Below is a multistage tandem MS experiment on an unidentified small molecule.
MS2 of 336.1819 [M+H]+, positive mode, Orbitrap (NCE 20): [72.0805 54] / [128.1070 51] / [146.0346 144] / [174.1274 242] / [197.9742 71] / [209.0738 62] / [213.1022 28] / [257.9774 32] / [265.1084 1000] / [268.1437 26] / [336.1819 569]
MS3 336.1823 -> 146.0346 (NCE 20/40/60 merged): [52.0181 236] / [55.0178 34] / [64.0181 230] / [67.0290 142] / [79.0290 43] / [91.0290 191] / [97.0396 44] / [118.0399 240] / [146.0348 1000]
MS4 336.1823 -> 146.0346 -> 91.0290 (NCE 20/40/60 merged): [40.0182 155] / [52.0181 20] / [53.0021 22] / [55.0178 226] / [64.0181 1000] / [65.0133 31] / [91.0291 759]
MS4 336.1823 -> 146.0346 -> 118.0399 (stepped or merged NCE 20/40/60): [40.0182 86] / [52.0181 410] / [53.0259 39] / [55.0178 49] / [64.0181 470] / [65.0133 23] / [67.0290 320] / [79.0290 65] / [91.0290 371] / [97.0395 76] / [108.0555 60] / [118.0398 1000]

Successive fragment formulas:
C19H22N5O+ -(C12H18N2)-> C7H4N3O+ -(C2HNO)-> C5H3N2+
C19H22N5O+ -(C12H18N2)-> C7H4N3O+ -(CO)-> C6H4N3+
1. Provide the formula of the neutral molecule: C19H21N5O
2. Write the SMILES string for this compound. O=C(NC(CN1CCCC1)c1ccccc1)c1cnn2ccncc12
